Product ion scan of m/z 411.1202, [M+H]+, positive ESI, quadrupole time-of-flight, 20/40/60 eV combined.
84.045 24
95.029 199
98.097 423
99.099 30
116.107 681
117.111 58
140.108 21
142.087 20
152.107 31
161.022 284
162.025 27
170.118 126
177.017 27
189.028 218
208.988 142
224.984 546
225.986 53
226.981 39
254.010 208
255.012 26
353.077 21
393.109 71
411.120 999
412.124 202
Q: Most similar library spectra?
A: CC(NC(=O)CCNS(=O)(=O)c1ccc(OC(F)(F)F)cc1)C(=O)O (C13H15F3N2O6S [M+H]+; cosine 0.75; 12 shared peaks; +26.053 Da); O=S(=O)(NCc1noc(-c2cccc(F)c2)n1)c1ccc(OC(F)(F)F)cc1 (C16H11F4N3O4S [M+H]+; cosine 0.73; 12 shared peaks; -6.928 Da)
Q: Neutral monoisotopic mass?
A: 410.1123
Q: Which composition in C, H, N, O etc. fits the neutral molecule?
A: C16H21F3N2O5S
Q: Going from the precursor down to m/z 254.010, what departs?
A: C8H15NO2
Q: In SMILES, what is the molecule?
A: CC1CN(C(=O)CCNS(=O)(=O)c2ccc(OC(F)(F)F)cc2)CC(C)O1
